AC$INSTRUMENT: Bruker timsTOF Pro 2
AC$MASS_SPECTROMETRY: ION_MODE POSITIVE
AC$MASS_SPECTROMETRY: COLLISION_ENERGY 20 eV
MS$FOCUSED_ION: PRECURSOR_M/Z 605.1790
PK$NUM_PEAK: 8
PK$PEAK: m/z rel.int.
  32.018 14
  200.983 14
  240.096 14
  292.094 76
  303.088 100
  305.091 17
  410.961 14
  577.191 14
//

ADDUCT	[2M+H]+
FORMULA	C13H19ClN2O2S
